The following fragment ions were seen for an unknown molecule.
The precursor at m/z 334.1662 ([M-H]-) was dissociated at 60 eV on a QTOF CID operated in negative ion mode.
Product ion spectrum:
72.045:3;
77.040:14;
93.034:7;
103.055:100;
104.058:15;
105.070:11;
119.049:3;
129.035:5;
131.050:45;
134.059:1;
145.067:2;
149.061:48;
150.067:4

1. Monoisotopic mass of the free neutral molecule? 335.1733
2. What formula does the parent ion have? C18H24NO5-
3. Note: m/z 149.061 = C9H9O2-
4. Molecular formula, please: C18H25NO5
5. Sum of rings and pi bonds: 7
6. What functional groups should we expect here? carboxylic acid; amide; methoxy; benzene ring; morpholine
7. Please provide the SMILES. C(=O)(CCc1ccccc1C(=O)O)N1CC(COC)OC(C)(C)C1
